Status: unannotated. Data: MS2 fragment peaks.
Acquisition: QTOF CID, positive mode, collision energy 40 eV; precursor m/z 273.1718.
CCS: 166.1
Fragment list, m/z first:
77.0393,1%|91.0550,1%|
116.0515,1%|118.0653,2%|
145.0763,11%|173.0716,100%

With [M+H]+ as the ion type, we get M = 273.1718 - 1.0073 = 272.1645.
Candidates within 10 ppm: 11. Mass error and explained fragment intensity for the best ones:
C12H21FN4O2 -1.2 ppm, 89%
C15H20N4O +3.0 ppm, 99%
C10H20F4N4 +7.8 ppm, 86%
We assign C15H20N4O, which fits the MS/MS peaks best (+3.0 ppm; RDBE = 8).
The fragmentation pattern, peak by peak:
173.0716 C10H9N2O+, loss of C5H12N2
145.0763 C9H9N2+, loss of C6H12N2O
This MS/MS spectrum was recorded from Cc1ccc2c(C(=O)N3CCCC(N)C3)cnn2c1C, which has the formula C15H20N4O.
